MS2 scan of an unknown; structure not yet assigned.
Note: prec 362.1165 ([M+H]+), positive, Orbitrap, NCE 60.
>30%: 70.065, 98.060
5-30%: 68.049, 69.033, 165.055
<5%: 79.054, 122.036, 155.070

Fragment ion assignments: 165.055 C9H9O3+, 98.060 C5H8NO+, 70.065 C4H8N+, 69.033 C4H5O+, 68.049 C4H6N+. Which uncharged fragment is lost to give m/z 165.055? C8H11N3OS. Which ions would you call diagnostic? 70.065 = pyrrolinium (proline/pyrrolidine immonium). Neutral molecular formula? C17H19N3O4S. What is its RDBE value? 10. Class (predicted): Methoxybenzenes. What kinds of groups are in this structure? amide, lactam, methoxy, benzene ring, thiazole. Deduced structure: COc1ccc(C(=O)N(CN2CCCC2=O)c2nccs2)cc1OC.
